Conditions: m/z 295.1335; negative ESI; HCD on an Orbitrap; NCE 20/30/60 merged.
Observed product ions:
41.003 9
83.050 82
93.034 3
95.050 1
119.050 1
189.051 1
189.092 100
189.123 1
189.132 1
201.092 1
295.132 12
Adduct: [M-H]-
Formula: C19H20O3
Class: Diarylheptanoids / Linear diarylheptanoids
Np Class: Shikimates and Phenylpropanoids / Diarylheptanoids / Linear diarylheptanoids
Groups: ketone; phenol; benzene ring
Smiles: O=C(C=CCCc1ccc(O)cc1)CCc1ccc(O)cc1
Name: Platyphyllenone
